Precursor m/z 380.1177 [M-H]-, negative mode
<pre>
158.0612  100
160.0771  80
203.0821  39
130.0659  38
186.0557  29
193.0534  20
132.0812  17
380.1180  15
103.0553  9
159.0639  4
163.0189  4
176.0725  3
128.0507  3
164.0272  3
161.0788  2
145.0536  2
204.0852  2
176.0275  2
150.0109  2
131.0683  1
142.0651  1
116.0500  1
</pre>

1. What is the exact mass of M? 381.1244
2. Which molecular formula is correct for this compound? C21H20ClN3O2
3. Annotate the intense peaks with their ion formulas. 203.0821 C11H11N2O2-; 160.0771 C10H10NO-; 158.0612 C10H8NO-
4. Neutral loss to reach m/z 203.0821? C10H8ClN
5. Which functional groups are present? amide, lactam, benzene ring, indole, aryl chloride
6. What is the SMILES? N(CCc1c[nH]c2cc(Cl)ccc12)C(=O)C1CC(=O)N(C)c2ccccc21
7. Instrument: Bruker timsTOF Pro 2
8. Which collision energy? 40 eV
9. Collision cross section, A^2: 181.0
